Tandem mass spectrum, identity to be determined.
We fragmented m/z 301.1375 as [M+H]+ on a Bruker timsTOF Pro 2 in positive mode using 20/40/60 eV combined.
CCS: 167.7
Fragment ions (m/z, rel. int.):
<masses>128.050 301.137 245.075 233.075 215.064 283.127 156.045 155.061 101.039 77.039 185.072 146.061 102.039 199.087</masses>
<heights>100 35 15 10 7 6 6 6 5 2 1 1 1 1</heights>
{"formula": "C17H20N2OS", "name": "2-(7,7-dimethyl-1,4-thiazepane-4-carbonyl)quinoline", "smiles": "CC1(C)CCN(C(=O)c2ccc3ccccc3n2)CCS1"}
